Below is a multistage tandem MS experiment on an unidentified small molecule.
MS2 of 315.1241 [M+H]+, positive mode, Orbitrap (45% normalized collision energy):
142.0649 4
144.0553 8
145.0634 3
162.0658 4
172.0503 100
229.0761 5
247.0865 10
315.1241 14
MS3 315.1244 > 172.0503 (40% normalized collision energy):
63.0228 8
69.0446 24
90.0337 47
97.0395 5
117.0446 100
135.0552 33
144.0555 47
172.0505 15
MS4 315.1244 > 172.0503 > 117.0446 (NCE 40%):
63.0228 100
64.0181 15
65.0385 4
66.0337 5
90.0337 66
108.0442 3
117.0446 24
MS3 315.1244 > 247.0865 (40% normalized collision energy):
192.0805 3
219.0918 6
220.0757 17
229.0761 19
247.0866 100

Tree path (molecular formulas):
C19H15N4O+ -(C10H9N)-> C9H6N3O+ -(C2HNO)-> C7H5N2+
C19H15N4O+ -(C3H4N2)-> C16H11N2O+
What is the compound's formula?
C19H14N4O
SMILES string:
c1cc2ccccc2cc1NC(=O)c1ccc(-n2cccn2)nc1
